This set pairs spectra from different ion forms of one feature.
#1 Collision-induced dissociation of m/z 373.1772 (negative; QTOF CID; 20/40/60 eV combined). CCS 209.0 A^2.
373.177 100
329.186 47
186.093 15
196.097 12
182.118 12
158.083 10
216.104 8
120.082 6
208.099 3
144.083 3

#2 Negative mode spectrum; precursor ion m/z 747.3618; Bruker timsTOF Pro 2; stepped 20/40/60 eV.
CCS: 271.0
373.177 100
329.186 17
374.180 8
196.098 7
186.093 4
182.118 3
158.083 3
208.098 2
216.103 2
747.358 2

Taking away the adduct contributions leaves 374.1845 from 373.1772 as [M-H]-; 374.1845 from 747.3618 as [2M-H]-.
- Formula: C20H26N2O5
- What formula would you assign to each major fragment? from the [2M-H]- precursor, 373.177 C20H25N2O5-; 329.186 C19H25N2O3-; 196.098 C10H14NO3-; 186.093 C12H12NO-; 182.118 C10H16NO2-
- Report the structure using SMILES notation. Cc1cccc(N2CC(C(=O)N(CC(=O)O)C3CCOCC3)CC2=O)c1C
